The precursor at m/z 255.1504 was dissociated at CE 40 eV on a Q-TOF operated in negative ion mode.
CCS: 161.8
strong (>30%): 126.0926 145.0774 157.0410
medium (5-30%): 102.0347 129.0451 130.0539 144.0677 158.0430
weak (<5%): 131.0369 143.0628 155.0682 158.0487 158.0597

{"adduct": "[M-H]-", "candidate_formulas": "C16H20N2O (+0.4 ppm), C8H22ClFN6 (-0.7 ppm), C14H25O2P (-6.0 ppm), C15H25ClO (-6.7 ppm); 10 CHNOPSFCl formulas within 10 ppm", "formula": "C16H20N2O", "fragments": "157.0410 C9H5N2O-; 145.0774 C9H9N2-; 130.0539 C8H6N2-; 129.0451 C8H5N2-; 126.0926 C7H12NO-", "smiles": "Cc1[nH]c2ccccc2c1NC(=O)CCC1(C)CC1", "name": "N-(2-methyl-1H-indol-3-yl)-3-(1-methylcyclopropyl)propanamide"}
